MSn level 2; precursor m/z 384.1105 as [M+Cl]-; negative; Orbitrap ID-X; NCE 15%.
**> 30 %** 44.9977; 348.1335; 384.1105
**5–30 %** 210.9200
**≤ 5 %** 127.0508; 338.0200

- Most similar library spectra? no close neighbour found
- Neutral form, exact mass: 349.1413
- Formula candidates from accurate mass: C15H19F4N3O2 (-0.7 ppm), C10H17F2N9O3 (-3.3 ppm), C17H29Cl2NS (+3.8 ppm); 33 CHNOPSFCl formulas within 5 ppm
- Formula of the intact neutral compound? C15H19F4N3O2
- Substructure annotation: amide; secondary amine; benzene ring; trifluoromethyl; aryl fluoride
- What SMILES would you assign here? CCNC(=O)CNC(=O)C(NCC(F)(F)F)c1ccc(F)cc1C
